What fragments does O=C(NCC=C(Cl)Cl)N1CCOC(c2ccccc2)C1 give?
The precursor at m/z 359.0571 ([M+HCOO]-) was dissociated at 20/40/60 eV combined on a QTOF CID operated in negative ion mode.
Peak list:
TALL | 162.0923, 313.0504
MEDIUM | 132.0818, 277.0741, 314.0578
SHORT | 91.0561, 118.0664, 314.0492
Ion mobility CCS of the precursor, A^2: 195.5
